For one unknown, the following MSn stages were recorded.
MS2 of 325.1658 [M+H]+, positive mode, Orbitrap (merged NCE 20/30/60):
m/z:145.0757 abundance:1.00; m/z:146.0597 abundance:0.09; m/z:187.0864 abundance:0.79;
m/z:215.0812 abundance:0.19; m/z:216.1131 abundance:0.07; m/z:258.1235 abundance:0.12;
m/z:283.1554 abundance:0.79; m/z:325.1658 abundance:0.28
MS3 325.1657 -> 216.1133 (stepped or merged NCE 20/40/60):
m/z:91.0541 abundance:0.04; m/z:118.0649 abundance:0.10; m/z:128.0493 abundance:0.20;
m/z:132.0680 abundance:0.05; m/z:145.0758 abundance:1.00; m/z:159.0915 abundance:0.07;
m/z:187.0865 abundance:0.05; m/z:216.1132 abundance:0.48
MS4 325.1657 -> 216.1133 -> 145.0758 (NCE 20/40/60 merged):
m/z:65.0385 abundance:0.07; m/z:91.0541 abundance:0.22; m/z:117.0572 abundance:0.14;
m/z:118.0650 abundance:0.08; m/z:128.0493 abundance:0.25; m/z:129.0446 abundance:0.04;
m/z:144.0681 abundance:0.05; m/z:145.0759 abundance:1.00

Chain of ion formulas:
C18H21N4O2+ -(C6H7NO)-> C12H14N3O+ -(C3H5NO)-> C9H9N2+
- Formula: C18H20N4O2
- Compound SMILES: CC(=O)Nc1cccc2c1ccn2CC(=O)NCCn1cccc1
- Name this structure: 2-[4-(acetylamino)-1H-indol-1-yl]-N-[2-(1H-pyrrol-1-yl)ethyl]acetamide
